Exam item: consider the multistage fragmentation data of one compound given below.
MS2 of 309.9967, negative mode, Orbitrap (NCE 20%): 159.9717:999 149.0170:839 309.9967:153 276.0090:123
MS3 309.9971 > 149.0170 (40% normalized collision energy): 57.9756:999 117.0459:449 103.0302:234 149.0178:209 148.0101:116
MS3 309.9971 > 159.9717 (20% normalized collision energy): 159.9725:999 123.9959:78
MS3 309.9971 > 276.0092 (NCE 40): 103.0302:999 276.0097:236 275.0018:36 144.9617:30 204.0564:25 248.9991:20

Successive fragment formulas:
C13H10Cl2N3S- -(C7H6N2S)-> C6H4Cl2N-
C13H10Cl2N3S- -(H2S)-> C13H8Cl2N3-
1. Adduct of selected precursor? [M-H]-
2. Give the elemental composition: C13H11Cl2N3S
3. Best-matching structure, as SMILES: SC(=NCc1cccnc1)Nc1ccc(Cl)c(Cl)c1
